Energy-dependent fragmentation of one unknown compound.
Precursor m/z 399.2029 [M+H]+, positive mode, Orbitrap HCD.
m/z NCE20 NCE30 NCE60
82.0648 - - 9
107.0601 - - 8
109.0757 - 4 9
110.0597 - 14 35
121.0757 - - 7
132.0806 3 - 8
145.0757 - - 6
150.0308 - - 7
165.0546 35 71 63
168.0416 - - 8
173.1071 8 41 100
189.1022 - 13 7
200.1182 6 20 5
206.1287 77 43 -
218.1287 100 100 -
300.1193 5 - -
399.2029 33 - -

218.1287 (C12H16N3O+) is most intense at low collision energy but is overtaken by 173.1071 (C11H13N2+) at high collision energy.
fragments: 218.1287 C12H16N3O+, 206.1287 C11H16N3O+, 200.1182 C12H14N3+, 189.1022 C11H13N2O+, 173.1071 C11H13N2+, 165.0546 C9H9O3+, 110.0597 C6H8NO+
formula: C21H26N4O4
smiles: c1ccc(OC)c(C(=O)NCc2cccnc2N2CCC(C(N)=O)CC2)c1OC
